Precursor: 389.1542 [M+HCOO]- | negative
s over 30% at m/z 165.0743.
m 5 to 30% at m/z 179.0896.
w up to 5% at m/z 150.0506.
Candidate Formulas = C10H26FN6O2PS (+0.1 ppm), C19H24N2O2S (+0.4 ppm), C17H29O3PS (-4.4 ppm), C13H29ClN2O4S (+6.8 ppm), C21H22F2O2 (-8.1 ppm); 62 CHNOPSFCl formulas within 10 ppm
Formula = C19H24N2O2S
Fragments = 179.0896 C11H15S-, 165.0743 C10H13S-, 150.0506 C9H10S-
Smiles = S(CC(=O)NC(CO)c1ccccn1)c1ccc(C(C)(C)C)cc1
Instrument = Bruker timsTOF Pro 2
Collision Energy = 40 eV
Ccs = 195.4
